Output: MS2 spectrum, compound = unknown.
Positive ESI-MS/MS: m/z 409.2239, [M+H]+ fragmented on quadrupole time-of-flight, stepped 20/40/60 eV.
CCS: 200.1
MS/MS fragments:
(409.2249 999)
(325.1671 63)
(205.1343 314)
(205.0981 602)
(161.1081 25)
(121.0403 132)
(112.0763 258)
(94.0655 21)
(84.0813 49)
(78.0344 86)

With [M+H]+ as the ion type, we get M = 409.2239 - 1.0073 = 408.2166.
Filtering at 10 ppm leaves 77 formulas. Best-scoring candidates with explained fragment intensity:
C16H28N10OS -0.5 ppm, 100%
C23H28N4O3 +1.2 ppm, 100%
C21H33N2O4P -2.9 ppm, 100%
C18H29ClN8O +3.3 ppm, 100%
C17H29N8O2P +3.7 ppm, 100%
Fragment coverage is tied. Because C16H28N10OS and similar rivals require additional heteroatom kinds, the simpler C23H28N4O3 is chosen (+1.2 ppm; RDBE 12).
Interpretation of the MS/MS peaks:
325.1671 C18H21N4O2+, loss of C5H8O
205.1343 C12H17N2O+, loss of C11H12N2O2
205.0981 C11H13N2O2+, loss of C12H16N2O
121.0403 C6H5N2O+, loss of C17H24N2O2
112.0763 C6H10NO+, loss of C17H19N3O2
84.0813 C5H10N+, loss of C18H19N3O3; tetrahydropyridinium (piperidine type)
78.0344 C5H4N+, loss of C18H25N3O3
Rough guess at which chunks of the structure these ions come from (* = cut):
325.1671 *Nc1ccncc1C(=O)N1CCC(C(=O)Nc2ccccc2)CC1
205.1343 *N1CCC(C(=O)Nc2ccccc2)CC1
205.0981 *C(=O)c1cnccc1NC(=O)C(C)(C)C
84.0813 *C1CCN(*)CC1
This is 1-[4-(2,2-dimethylpropanamido)pyridine-3-carbonyl]-N-phenylpiperidine-4-carboxamide (C23H28N4O3): CC(C)(C)C(=O)Nc1ccncc1C(=O)N1CCC(C(=O)Nc2ccccc2)CC1
